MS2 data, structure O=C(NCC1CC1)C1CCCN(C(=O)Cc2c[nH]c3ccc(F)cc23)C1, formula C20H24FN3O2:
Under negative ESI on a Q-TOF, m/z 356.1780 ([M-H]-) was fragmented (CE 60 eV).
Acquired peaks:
  108.0551; 8
  112.0758; 33
  126.0339; 100
  146.0412; 27
  146.0505; 10
  154.0286; 7
  174.0376; 12
  181.1401; 10
